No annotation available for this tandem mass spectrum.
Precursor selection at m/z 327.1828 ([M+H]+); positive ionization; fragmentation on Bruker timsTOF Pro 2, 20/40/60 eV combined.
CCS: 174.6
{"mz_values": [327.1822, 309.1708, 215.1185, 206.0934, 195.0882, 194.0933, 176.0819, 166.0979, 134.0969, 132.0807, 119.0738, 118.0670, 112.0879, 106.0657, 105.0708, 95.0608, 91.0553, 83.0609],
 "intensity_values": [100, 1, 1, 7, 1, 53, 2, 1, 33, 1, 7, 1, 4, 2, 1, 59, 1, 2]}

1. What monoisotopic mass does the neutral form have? 326.1743
2. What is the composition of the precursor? C18H23N4O2+
3. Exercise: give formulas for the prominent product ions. 206.0934 C10H12N3O2+, 194.0933 C9H12N3O2+, 134.0969 C9H12N+, 119.0738 C8H9N+, 95.0608 C5H7N2+
4. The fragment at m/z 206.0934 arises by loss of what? C8H11N
5. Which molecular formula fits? C18H22N4O2
6. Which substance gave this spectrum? 1-(4-ethylphenyl)-N-[2-(1H-imidazol-2-yl)ethyl]-5-oxopyrrolidine-3-carboxamide
7. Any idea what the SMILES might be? CCc1ccc(N2CC(C(=O)NCCc3ncc[nH]3)CC2=O)cc1
